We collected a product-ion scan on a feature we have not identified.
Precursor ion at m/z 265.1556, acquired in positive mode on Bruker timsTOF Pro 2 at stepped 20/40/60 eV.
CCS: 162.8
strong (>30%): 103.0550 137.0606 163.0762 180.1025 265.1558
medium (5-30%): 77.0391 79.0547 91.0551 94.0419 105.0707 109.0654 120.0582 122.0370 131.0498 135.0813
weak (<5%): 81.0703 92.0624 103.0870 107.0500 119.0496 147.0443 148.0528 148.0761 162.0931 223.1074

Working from [M+H]+: M = 265.1556 - 1.0073 = 264.1483 Da.
Formula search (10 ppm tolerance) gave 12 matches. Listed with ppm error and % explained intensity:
C7H20N8OS +0.9 ppm, 51%
C14H20N2O3 +3.5 ppm, 100%
C9H21ClN6O +6.8 ppm, 60%
C8H21N6O2P +7.4 ppm, 57%
C7H17FN8O2 +9.4 ppm, 92%
We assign C14H20N2O3, which fits the MS/MS peaks best (+3.5 ppm; RDBE = 6).
Main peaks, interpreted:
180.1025 C10H14NO2+, loss of C4H7NO
163.0762 C10H11O2+, loss of C4H10N2O
137.0606 C8H9O2+, loss of C6H12N2O
135.0813 C9H11O+, loss of C5H10N2O2
103.0550 C8H7+, loss of C6H14N2O3
Bond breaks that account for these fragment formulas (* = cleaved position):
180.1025 *NC1COc2c(cccc2OC)C1
163.0762 *C1COc2c(cccc2OC)C1
135.0813 *c1cccc2c1OCC(*)C2
Name: 1-(8-methoxy-3,4-dihydro-2H-1-benzopyran-3-yl)-3-(propan-2-yl)urea; Formula: C14H20N2O3; SMILES: c12cccc(OC)c1OCC(NC(=O)NC(C)C)C2
